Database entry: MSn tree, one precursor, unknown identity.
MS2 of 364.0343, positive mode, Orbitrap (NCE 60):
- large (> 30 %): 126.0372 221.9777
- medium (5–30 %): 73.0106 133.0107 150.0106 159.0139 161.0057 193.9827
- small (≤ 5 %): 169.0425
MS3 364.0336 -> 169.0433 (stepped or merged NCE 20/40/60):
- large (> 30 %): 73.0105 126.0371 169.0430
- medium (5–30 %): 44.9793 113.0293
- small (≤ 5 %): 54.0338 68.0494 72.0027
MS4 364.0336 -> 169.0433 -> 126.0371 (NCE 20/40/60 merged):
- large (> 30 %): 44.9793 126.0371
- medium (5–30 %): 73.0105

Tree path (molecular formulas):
C16H15ClN3OS2+ -(C9H6ClNS)-> C7H9N2OS+ -(CHNO)-> C6H8NS+
{"adduct": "[M+H]+", "formula": "C16H14ClN3OS2", "class": "Azoles / Thiazoles", "smiles": "Cc1csc(CCNC(=O)c2sc(Cl)nc2-c2ccccc2)n1", "name": "2-chloro-N-[2-(4-methyl-1,3-thiazol-2-yl)ethyl]-4-phenyl-1,3-thiazole-5-carboxamide"}
